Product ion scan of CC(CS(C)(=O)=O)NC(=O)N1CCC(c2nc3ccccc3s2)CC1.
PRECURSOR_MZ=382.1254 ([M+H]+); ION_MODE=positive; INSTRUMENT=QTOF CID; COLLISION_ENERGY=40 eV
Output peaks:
  173.0301;2
  174.0374;4 C10H8NS+
  175.0453;3 C10H9NS+
  187.0456;5
  200.0535;3 C12H10NS+
  202.0689;57 C12H12NS+
  219.0959;7 C12H15N2S+
  245.0745;100 C13H13N2OS+
CCS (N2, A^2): 182.9
